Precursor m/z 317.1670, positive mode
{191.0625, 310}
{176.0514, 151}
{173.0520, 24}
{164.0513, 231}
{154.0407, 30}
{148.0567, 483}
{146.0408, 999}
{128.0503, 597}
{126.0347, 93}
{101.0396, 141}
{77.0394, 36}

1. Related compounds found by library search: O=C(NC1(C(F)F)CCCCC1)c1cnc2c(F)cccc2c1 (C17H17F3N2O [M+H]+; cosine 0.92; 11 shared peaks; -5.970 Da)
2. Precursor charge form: [M+H]+
3. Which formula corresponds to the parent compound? C18H21FN2O2
4. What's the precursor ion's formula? C18H22FN2O2+
5. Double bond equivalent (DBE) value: 9
6. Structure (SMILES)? CCC1(O)CCC(NC(=O)c2cnc3c(F)cccc3c2)CC1
7. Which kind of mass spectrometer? Bruker timsTOF Pro 2
8. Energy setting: 60 eV
9. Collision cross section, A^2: 181.9
